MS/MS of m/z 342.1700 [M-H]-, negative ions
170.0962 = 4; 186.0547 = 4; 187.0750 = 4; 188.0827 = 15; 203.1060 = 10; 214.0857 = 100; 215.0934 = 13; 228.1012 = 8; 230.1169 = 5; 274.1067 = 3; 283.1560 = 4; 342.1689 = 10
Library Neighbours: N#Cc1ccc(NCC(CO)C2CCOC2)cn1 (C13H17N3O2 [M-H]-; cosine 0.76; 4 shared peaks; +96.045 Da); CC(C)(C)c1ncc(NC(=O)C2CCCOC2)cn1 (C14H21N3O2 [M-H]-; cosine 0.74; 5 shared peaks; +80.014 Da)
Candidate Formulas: C11H24F3N7S (+2.0 ppm), C20H25NO4 (-3.2 ppm), C14H30ClNO6 (+3.2 ppm); 18 CHNOPSFCl formulas within 5 ppm
Formula: C20H25NO4
Fragments: 228.1012 C14H14NO2-, 215.0934 C13H13NO2-, 214.0857 C13H12NO2-, 203.1060 C13H15O2-, 188.0827 C12H12O2-
Class: Benzenoids > Phenol ethers > Anisoles
Smiles: COc1ccc(C2(C#N)CCC(C(=O)O)CC2)cc1OC1CCCC1
Name: Cilomilast
Instrument: Orbitrap ID-X
Collision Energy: NCE 45
